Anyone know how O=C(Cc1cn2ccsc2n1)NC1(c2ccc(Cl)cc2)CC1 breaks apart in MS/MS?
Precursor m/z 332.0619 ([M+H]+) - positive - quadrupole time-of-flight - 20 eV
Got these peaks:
>30% | 137.0174 [C6H5N2S+], 165.0125 [C7H5N2OS+], 168.0582 [C9H11ClN+], 332.0625 [C16H15ClN3OS+]
5-30% | 151.0315 [C9H8Cl+], 164.0282 [C7H6N3S+], 314.0523 [C16H13ClN3S+]
